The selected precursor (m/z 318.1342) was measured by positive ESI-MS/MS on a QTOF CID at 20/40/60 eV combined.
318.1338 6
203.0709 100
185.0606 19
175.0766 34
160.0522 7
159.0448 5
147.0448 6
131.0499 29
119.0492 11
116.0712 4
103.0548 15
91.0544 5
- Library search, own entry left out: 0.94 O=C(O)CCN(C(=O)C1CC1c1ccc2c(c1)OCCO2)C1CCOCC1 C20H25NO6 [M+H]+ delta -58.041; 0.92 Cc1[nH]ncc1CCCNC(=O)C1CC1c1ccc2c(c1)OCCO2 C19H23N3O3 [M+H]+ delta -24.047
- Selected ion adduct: [M+H]+
- MONOISOTOPIC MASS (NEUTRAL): 317.1263
- What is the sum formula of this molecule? C17H19NO5
- From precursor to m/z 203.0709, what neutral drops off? C5H9NO2
- Indicative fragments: 91.0544 = benzyl/tropylium
- Any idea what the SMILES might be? O=C(O)C1CCCN1C(=O)C1CC1c1ccc2c(c1)OCCO2
- State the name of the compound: (2R)-1-[2-(2,3-dihydro-1,4-benzodioxin-6-yl)cyclopropanecarbonyl]pyrrolidine-2-carboxylic acid
